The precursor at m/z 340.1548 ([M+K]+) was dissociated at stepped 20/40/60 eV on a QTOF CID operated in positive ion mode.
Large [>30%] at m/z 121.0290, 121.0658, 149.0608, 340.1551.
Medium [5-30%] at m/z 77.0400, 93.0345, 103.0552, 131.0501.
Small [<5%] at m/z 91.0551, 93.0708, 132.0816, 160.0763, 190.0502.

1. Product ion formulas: 149.0608 C7H12KN+, 121.0290 C5H8KN+, 93.0708 C7H9+, 91.0551 C7H7+, 77.0400 C6H5+
2. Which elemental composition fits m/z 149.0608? C7H12KN+
3. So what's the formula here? C16H23N5O
4. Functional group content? alcohol; tertiary amine; pyridine
5. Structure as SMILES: OCC1CCCCN(Cc2cn(Cc3cccnc3)nn2)C1
